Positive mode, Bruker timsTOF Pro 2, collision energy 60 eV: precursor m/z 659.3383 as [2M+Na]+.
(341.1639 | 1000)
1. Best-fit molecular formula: C18H23FN2O2
